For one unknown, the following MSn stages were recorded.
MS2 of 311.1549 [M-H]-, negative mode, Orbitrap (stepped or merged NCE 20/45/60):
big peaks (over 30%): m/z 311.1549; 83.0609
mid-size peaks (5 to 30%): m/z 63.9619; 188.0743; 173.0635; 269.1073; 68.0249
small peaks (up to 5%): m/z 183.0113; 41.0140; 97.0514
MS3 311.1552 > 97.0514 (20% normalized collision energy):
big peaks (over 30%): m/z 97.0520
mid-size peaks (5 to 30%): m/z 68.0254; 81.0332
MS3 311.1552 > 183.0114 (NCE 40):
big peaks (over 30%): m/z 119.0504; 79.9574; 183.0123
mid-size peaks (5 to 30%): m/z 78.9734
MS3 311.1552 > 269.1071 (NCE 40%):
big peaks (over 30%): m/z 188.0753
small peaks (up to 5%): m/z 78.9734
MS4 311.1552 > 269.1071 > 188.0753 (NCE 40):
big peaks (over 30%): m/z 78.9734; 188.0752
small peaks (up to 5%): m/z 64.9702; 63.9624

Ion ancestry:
C14H23N4O2S- -(C11H18O2S)-> C3H5N4-
C14H23N4O2S- -(C8H18N)-> C6H5N3O2S-
C14H23N4O2S- -(C3H6)-> C11H17N4O2S- -(C3H3N3)-> C8H14NO2S-
So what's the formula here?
C14H24N4O2S
Can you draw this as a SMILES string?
C1CC2CCC1(CS(=O)(=O)NCc1ncnn1C(C)C)C2
